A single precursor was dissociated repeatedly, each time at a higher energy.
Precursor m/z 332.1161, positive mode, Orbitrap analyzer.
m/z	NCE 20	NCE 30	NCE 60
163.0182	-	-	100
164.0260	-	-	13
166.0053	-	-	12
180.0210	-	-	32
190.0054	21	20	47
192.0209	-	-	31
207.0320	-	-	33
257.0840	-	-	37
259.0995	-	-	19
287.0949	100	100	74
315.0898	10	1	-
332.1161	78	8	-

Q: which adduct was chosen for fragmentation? [M+H]+
Which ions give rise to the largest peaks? 315.0898 C17H16ClN2O2+; 287.0949 C16H16ClN2O+; 259.0995 C15H16ClN2+; 257.0840 C15H14ClN2+; 207.0320 C10H8ClN2O+; 192.0209 C10H7ClNO+; 190.0054 C10H5ClNO+; 164.0260 C9H7ClN+
Provide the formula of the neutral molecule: C17H18ClN3O2
Elucidated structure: NC(=O)C1(NC(=O)c2ccc(Cl)c3ncccc23)CCCCC1
